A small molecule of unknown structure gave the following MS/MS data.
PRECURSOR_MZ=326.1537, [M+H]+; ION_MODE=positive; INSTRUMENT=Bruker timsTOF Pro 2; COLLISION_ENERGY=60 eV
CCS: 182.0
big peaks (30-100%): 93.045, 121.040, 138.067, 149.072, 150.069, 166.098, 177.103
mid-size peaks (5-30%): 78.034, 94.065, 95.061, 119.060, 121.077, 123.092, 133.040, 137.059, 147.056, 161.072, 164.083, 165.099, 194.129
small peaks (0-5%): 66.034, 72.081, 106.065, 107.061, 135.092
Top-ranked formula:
C15H23N3O3S
Structure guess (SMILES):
CCN(CC)c1ccc(C(=O)NC2(C)CCS(=O)(=O)C2)cn1
